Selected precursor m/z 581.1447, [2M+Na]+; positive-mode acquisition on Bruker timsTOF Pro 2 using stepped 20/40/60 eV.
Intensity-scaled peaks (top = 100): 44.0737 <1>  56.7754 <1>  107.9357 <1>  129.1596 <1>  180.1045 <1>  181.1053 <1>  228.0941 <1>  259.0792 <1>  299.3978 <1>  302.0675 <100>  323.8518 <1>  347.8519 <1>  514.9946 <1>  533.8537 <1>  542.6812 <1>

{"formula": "C13H14ClN3O2", "precursor_ion": "C26H28Cl2N6NaO4+", "rdbe": "8", "smiles": "Cn1c(CNC(=O)C2(O)CC2)nc2cc(Cl)ccc21"}
